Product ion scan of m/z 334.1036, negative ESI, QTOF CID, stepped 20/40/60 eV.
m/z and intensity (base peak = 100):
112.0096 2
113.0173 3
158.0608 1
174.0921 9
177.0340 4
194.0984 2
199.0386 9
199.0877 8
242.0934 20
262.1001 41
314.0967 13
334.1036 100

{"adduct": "[M-H]-", "neutral_mass": "335.1104", "precursor_ion": "C16H17FN3O2S-", "fragments": "314.0967 C16H16N3O2S-, 199.0877 C12H11N2O-, 174.0921 C11H12NO-", "neutral_losses": "FH (hydrogen fluoride) to 314.0967", "formula": "C16H18FN3O2S", "rdbe": "9", "groups": "amide; benzene ring; thiazole; aryl fluoride", "smiles": "Cc1cnc(NC(=O)c2ccc(NC(=O)CC(C)C)c(F)c2)s1"}
